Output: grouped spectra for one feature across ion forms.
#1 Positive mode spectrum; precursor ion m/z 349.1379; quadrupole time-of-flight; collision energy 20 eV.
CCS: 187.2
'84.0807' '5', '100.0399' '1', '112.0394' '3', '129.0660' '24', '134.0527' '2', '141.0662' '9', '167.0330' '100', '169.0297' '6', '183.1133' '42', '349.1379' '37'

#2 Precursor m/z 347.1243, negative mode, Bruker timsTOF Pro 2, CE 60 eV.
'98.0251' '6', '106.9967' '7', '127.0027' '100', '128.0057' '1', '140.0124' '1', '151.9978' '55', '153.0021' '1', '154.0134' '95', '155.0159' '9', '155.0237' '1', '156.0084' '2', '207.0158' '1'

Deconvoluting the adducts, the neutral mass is 348.1306 from 349.1379 as [M+H]+, 348.1316 from 347.1243 as [M-H]-.
1. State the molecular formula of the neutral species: C18H21FN2O2S
2. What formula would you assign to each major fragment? from the [M-H]- precursor, 154.0134 C7H5FNS-, 151.9978 C7H3FNS-, 127.0027 C6H4FS-, 98.0251 C4H4NO2-
3. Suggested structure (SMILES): O=C(NC1CCSc2c(F)cccc21)C1CC(=O)N(CC2CC2)C1
